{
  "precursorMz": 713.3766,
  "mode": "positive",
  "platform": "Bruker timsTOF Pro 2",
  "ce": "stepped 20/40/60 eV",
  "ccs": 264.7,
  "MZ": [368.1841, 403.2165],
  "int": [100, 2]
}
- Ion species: [2M+Na]+
- Which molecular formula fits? C20H27NO4
- Write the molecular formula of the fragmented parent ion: C40H54N2NaO8+
- Fragment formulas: 368.1841 C20H27NNaO4+
